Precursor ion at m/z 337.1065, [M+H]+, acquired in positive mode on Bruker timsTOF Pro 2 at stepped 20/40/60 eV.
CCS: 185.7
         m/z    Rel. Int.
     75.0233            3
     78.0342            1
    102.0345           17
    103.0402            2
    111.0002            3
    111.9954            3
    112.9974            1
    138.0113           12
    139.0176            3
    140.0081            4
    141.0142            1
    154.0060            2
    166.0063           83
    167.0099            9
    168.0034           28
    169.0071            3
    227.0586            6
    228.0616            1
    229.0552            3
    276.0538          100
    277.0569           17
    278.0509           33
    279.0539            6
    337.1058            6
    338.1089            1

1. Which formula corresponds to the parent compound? C15H17ClN4O3
2. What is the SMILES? O=C(NCCO)c1ccc(NCc2noc(C3CC3)n2)cc1Cl
